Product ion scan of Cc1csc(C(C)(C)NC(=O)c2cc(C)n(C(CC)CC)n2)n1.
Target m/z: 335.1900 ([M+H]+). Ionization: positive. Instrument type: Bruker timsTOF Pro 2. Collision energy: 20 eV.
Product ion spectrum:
high: 140.054
mid: 179.119	196.145	335.191
low: 197.144
